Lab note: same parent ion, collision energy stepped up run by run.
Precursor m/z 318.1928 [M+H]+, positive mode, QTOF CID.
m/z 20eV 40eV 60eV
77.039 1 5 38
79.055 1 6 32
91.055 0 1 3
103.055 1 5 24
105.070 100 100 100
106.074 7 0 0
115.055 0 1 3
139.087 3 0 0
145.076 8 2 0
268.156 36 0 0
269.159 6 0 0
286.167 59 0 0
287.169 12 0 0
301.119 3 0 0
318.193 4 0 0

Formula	C16H23N5O2
Smiles	C1CN(c2nnnn2Cc2cccc(C)c2)CCC1(CO)OC
